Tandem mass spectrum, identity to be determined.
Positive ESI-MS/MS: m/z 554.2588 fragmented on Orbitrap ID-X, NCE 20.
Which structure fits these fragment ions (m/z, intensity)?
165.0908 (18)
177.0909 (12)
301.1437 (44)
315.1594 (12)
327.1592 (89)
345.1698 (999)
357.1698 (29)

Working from [M+NH4]+: M = 554.2588 - 18.0338 = 536.2250 Da.
A 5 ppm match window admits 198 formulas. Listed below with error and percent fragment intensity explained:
C26H31F3N4O5 +0.6 ppm, 100%
C32H32N4O2S +0.7 ppm, 100%
C27H36O11 -1.5 ppm, 100%
Result: C27H36O11 (-1.5 ppm, RDBE 10). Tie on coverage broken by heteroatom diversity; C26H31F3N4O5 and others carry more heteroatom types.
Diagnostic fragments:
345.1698 C20H25O5+, loss of C7H15NO6
327.1592 C20H23O4+, loss of C7H17NO7
301.1437 C18H21O4+, loss of C9H19NO7
Likely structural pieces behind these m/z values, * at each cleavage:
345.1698 *C1c2cc(CCCO)cc(OC)c2OC1c1ccc(OC)c(OC)c1
Formula C27H36O11 - structure COc1ccc(C2Oc3c(OC)cc(CCCO)cc3C2COC2OC(CO)C(O)C(O)C2O)cc1OC.
